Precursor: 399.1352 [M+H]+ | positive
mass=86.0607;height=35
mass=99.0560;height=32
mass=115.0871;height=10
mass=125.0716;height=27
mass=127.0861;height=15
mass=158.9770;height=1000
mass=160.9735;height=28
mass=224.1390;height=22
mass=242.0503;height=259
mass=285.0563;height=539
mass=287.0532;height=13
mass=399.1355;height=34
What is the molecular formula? C18H24Cl2N4O2. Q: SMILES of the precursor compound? C1(NC(=O)N2CCNC(=O)CC2)CCN(Cc2ccc(Cl)c(Cl)c2)CC1. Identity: N-{1-[(3,4-dichlorophenyl)methyl]piperidin-4-yl}-5-oxo-1,4-diazepane-1-carboxamide. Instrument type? Bruker timsTOF Pro 2. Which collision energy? 40 eV. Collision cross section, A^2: 183.4.
